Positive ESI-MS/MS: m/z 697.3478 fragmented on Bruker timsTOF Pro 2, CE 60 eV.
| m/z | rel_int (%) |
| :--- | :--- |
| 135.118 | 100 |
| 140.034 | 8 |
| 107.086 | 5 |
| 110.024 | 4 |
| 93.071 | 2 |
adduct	[2M+H]+
formula	C18H24N2O5
groups	ester, amide, methoxy
smiles	COC(=O)c1ncoc1COCC(=O)NC12CC3CC(CC(C3)C1)C2
